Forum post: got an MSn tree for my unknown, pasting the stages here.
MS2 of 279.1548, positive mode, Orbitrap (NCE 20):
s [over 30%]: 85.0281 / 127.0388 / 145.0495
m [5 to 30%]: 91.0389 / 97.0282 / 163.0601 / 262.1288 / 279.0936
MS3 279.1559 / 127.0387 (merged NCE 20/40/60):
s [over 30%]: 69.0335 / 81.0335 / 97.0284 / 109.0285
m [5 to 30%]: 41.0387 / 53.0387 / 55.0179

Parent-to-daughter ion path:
C11H23N2O6+, minus C5H16N2O3 gives C6H7O3+
adduct	[M+NH4]+
formula	C11H19NO6
class	Carbohydrates and carbohydrate conjugates
smiles	CC(C#N)C(C)OC1OC(CO)C(O)C(O)C1O
